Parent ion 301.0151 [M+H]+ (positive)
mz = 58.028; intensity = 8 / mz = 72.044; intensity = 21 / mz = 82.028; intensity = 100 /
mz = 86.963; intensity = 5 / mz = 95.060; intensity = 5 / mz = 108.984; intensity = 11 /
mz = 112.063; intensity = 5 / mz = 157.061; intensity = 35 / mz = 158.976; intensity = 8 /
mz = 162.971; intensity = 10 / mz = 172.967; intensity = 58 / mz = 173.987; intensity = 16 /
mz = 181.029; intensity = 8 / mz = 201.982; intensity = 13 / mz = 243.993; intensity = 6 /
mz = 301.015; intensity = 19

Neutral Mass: 300.0068
Formula: C12H10Cl2N2O3
Smiles: Cn1c(Oc2ccc(Cl)c(Cl)c2)cc(=O)n(C)c1=O
Instrument: Orbitrap ID-X
Collision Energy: NCE 60
